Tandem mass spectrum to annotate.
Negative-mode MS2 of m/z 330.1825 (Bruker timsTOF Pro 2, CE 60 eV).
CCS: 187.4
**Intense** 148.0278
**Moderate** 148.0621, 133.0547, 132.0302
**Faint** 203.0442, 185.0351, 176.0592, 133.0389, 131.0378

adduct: [M-H]-
formula: C18H25N3O3
smiles: CC1Oc2ccc(NC(=O)C3CCCCN3C(C)C)cc2NC1=O
name: N-(2-methyl-3-oxo-3,4-dihydro-2H-1,4-benzoxazin-6-yl)-1-(propan-2-yl)piperidine-2-carboxamide
